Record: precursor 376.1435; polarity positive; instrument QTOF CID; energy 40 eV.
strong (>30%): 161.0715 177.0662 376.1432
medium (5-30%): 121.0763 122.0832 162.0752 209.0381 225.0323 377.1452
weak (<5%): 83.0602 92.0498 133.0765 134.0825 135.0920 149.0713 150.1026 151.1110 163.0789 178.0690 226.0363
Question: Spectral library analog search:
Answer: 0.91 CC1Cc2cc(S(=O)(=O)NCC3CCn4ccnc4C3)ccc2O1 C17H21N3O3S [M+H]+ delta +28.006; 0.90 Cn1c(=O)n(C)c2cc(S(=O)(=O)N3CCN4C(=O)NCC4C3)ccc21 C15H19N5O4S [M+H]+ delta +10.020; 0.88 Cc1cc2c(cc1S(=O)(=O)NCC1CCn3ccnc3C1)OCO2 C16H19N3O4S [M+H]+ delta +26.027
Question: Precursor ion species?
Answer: [M+H]+
Question: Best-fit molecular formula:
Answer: C17H21N5O3S
Question: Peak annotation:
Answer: 225.0323 C9H9N2O3S+; 209.0381 C9H9N2O2S+; 161.0715 C9H9N2O+; 135.0920 C8H11N2+; 133.0765 C8H9N2+; 121.0763 C7H9N2+; 83.0602 C4H7N2+
Question: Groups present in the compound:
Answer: sulfonamide; benzene ring; imidazole
Question: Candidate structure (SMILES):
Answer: Cn1c(=O)n(C)c2cc(S(=O)(=O)NCC3CCn4ccnc4C3)ccc21
